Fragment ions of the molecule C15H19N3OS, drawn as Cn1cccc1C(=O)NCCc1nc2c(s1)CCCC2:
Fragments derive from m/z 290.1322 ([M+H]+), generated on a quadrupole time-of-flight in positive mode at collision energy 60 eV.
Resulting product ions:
**S (30-100%)** 166.0696 [C9H12NS+] 138.0383 [C7H8NS+] 108.0455 [C6H6NO+]
**M (5-30%)** 153.0615 [C8H11NS+] 113.0430 80.0510 [C5H6N+] 79.0555 77.0397
**W (0-5%)** 125.0301 [C6H7NS+] 85.0118 78.0354 [C5H4N+]
Ion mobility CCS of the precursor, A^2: 168.5
